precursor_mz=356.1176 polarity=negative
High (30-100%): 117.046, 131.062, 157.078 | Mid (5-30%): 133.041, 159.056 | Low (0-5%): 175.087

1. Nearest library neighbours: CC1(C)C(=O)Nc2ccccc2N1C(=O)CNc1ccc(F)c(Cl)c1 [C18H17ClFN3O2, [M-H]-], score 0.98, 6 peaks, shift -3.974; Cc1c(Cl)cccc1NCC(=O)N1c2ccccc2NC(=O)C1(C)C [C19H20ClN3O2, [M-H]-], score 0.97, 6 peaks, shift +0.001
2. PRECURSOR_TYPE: [M-H]-
3. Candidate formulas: C19H20ClN3O2 (+1.3 ppm), C9H18ClF2N9O2 (+2.4 ppm), C13H24FNO7S (-2.4 ppm); 71 CHNOPSFCl formulas within 10 ppm
4. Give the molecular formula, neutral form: C19H20ClN3O2
5. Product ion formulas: 159.056 C9H7N2O-; 157.078 C10H9N2-; 133.041 C7H5N2O-; 131.062 C8H7N2-; 117.046 C7H5N2-
6. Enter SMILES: Cc1cc(Cl)ccc1NCC(=O)N1c2ccccc2NC(=O)C1(C)C
7. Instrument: Bruker timsTOF Pro 2
8. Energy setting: 60 eV
9. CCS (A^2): 186.4
